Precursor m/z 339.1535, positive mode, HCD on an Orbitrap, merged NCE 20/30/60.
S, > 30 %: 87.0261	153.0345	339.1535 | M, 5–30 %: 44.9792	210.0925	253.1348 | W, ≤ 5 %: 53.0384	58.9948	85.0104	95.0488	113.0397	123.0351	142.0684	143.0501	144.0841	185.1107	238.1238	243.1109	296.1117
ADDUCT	[M+H]+
FORMULA	C17H23FN2O2S
SMILES	COc1ccc(C(=O)N2CCCN(C3CCSC3)CC2)cc1F
